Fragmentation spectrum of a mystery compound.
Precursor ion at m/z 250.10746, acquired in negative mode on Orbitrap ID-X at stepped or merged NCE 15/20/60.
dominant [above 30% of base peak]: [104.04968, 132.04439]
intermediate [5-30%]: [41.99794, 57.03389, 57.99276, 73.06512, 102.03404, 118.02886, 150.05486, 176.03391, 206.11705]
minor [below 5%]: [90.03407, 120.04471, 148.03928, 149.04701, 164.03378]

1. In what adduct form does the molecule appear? [M-H]-
2. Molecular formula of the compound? C13H17NO4
3. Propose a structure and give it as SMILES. CC(C)(C)OC(=O)NC(C(=O)O)c1ccccc1
4. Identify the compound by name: Boc-Phg-OH
